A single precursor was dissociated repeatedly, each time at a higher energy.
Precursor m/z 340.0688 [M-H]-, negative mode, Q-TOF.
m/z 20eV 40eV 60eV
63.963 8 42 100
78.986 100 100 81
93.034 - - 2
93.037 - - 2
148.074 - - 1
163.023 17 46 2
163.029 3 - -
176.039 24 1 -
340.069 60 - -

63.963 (O2S-) becomes the base peak at high energy, while 78.986 (CH3O2S-) holds that role at low energy.
{"formula": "C15H19NO4S2", "smiles": "Cc1ccc(-c2ccc(C(=O)NCC(C)(C)S(C)(=O)=O)s2)o1"}
